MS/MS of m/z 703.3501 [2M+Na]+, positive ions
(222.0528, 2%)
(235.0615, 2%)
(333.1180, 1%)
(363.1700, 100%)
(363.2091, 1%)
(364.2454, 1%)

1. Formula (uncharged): C17H25FN2O4
2. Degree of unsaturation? 6
3. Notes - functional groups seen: amide; methoxy; tertiary amine; benzene ring; pyrrolidine; aryl fluoride
4. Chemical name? 6-fluoro-2,3-dimethoxy-N-{[(2S,4S)-4-methoxy-1-methylpyrrolidin-2-yl]methyl}-N-methylbenzamide
5. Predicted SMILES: COc1ccc(F)c(C(=O)N(C)CC2CC(OC)CN2C)c1OC
6. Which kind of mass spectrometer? Bruker timsTOF Pro 2
7. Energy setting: 60 eV
8. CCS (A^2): 248.5
